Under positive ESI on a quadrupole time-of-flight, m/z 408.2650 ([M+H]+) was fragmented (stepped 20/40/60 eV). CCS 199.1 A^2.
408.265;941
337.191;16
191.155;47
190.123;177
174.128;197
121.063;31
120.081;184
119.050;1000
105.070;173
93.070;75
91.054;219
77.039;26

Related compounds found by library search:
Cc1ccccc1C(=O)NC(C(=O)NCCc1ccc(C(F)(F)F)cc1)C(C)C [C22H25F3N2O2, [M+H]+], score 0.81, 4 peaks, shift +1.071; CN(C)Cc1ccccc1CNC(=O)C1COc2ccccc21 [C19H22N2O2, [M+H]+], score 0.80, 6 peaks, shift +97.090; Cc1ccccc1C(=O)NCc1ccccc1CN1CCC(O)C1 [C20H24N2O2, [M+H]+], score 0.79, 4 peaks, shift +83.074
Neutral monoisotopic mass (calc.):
407.2573
Elemental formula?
C25H33N3O2
What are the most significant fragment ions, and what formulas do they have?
174.128 C12H16N+, 119.050 C8H7O+, 91.054 C7H7+
From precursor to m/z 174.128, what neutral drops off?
C13H18N2O2
Signature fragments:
91.054 = benzyl/tropylium, 77.039 = phenyl
Rings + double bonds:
11
Any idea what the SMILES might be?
CC(C)C(NC(=O)c1cccc(C)c1)C(=O)NCc1ccccc1CN1CCCC1
